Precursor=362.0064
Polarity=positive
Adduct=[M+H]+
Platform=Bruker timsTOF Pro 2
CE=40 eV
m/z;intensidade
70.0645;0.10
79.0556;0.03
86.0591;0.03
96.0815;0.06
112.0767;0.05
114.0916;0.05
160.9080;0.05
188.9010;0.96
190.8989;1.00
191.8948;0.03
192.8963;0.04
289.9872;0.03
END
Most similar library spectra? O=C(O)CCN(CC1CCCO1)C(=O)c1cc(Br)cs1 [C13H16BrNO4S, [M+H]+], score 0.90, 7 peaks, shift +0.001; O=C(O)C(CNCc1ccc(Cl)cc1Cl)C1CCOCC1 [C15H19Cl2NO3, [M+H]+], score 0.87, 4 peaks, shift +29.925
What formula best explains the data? C13H16BrNO4S
MS2 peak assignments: 188.9010 C5H2BrOS+, 160.9080 C4H2BrS+, 114.0916 C6H12NO+, 112.0767 C6H10NO+, 96.0815 C6H10N+, 70.0645 C4H8N+
Which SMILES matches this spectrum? O=C(O)CCN(CC1CCCO1)C(=O)c1sccc1Br
Which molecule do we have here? 3-[1-(3-bromothiophen-2-yl)-N-[(oxolan-2-yl)methyl]formamido]propanoic acid
